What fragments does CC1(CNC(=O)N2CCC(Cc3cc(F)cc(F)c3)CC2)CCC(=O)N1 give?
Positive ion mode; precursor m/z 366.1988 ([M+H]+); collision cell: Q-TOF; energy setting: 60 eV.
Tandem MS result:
strong (>30%): 127.0358 [C7H5F2+] 153.0514 [C9H7F2+]
medium (5-30%): 133.0451 [C9H6F+] 141.0513 [C8H7F2+] 151.0355 [C9H5F2+] 167.0670 [C10H9F2+] 212.1248 [C12H16F2N+]
weak (<5%): 165.0516 [C10H7F2+]
